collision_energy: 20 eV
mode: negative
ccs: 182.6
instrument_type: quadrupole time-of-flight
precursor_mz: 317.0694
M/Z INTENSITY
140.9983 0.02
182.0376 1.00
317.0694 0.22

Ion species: [M-H]-
Based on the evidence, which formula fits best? C16H15ClN2O3
Major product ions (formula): 182.0376 C9H9ClNO-
Which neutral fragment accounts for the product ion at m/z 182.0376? C7H5NO2
2D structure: Cc1cc(=O)c(C(=O)N2CC(C)Oc3c(Cl)cccc32)c[nH]1
